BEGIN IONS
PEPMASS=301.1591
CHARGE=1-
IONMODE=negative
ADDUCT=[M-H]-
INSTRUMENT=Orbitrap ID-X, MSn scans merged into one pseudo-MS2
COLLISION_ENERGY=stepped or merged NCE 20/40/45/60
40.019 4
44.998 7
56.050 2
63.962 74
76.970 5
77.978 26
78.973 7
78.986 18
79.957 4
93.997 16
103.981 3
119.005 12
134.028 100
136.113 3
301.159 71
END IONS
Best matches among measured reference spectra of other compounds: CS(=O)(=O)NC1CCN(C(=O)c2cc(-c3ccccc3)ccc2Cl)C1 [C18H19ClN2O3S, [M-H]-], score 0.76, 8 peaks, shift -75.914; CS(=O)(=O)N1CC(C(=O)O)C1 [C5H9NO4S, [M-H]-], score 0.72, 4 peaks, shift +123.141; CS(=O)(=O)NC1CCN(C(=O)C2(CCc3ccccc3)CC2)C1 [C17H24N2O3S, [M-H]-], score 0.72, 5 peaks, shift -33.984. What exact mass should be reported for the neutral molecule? 302.1664. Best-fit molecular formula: C14H26N2O3S. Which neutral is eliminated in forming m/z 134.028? C10H17NO. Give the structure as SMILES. C1CCCC12CCN(C(=O)C(C)(C)NS(C)(=O)=O)CC2.
